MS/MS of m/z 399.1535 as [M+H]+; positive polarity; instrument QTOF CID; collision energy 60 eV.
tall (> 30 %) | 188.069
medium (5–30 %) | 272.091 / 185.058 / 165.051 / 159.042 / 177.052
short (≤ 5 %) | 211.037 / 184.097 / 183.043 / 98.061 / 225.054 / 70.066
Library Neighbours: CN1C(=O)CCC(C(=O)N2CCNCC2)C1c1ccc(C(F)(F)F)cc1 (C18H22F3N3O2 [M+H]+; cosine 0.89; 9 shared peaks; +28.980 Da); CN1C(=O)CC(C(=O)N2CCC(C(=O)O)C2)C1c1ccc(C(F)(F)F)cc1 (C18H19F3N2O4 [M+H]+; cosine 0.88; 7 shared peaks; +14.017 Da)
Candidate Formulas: C14H19FN8O5 (-0.1 ppm), C10H24ClN10O3P (+0.8 ppm), C19H27ClF4S (+1.0 ppm), C20H17F3N6 (-1.1 ppm), C19H21F3N2O4 (+2.2 ppm); 143 CHNOPSFCl formulas within 10 ppm
Formula: C19H21F3N2O4
Precursor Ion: C19H22F3N2O4+
Diagnostic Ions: 70.066 = pyrrolinium (proline/pyrrolidine immonium)
Groups: carboxylic acid, amide, lactam, benzene ring, pyrrolidine, trifluoromethyl
Smiles: CN1C(=O)CCC(C(=O)N2CCC(C(=O)O)C2)C1c1ccc(C(F)(F)F)cc1
